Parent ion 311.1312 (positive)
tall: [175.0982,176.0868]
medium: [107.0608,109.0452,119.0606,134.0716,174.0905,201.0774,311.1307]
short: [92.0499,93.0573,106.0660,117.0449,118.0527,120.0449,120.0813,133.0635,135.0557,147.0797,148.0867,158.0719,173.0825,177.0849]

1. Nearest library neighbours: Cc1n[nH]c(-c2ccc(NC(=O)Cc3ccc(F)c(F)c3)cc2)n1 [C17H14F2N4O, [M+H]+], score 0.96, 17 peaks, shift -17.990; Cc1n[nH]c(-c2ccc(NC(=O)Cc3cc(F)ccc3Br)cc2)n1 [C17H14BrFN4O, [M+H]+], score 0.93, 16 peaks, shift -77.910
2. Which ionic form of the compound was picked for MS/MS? [M+H]+
3. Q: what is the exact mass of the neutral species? 310.1230
4. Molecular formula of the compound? C17H15FN4O
5. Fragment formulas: 201.0774 C10H9N4O+; 175.0982 C9H11N4+; 173.0825 C9H9N4+; 109.0452 C7H6F+; 92.0499 C6H6N+
6. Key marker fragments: 109.0452 = fluorobenzyl
7. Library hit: 2-(3-fluorophenyl)-N-[4-(3-methyl-1H-1,2,4-triazol-5-yl)phenyl]acetamide
8. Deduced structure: Cc1n[nH]c(-c2ccc(NC(=O)Cc3cccc(F)c3)cc2)n1
9. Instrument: Bruker timsTOF Pro 2
10. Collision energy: 40 eV
11. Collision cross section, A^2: 182.1
